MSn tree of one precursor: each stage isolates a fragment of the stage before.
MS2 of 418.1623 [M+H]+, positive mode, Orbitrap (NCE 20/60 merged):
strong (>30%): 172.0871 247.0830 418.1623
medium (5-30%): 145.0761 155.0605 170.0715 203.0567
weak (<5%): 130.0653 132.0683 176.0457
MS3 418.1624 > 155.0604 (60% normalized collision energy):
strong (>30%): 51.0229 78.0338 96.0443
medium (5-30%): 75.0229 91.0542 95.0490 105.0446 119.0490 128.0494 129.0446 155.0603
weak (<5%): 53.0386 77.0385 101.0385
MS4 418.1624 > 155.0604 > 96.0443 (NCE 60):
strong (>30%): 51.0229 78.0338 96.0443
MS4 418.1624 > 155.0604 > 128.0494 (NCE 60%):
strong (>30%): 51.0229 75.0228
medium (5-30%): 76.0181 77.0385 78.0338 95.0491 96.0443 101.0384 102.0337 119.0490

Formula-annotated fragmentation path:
C21H20N7O3+ -(C11H13N5O3)-> C10H7N2+ -(CHN)-> C9H6N+
Which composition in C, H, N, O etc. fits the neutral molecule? C21H19N7O3. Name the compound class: Bipyridines and oligopyridines. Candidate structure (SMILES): Nc1ccc(-c2cccc(C(=O)Nc3cnc4nc(N5CCOCC5)oc4c3)n2)cn1.
